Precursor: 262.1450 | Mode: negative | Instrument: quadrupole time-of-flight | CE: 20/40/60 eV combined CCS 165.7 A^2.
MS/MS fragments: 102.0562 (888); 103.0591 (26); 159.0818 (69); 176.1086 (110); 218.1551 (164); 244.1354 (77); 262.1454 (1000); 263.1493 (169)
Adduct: [M-H]-
Neutral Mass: 263.1521
Candidate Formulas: C15H21NO3 (+0.5 ppm), C10H22ClN5O (+3.8 ppm), C12H22FNO4 (-3.8 ppm), C13H18FN5 (-8.9 ppm); 9 CHNOPSFCl formulas within 10 ppm
Formula: C15H21NO3
Fragments: 244.1354 C15H18NO2-; 218.1551 C14H20NO-; 176.1086 C11H14NO-; 159.0818 C11H11O-; 102.0562 C4H8NO2-
Groups: carboxylic acid, amide, benzene ring
Smiles: CC(C)(CC(=O)NCCCC(=O)O)c1ccccc1
